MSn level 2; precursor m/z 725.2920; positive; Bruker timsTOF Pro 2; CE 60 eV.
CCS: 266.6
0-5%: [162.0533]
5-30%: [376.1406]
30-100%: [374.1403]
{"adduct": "[2M+Na]+", "neutral_mass": "351.1504", "formula": "C18H25NO4S", "fragments": "374.1403 C18H25NNaO4S+", "smiles": "COC(=O)C1CC2CCCCC2N1S(=O)(=O)c1cc(C)ccc1C"}
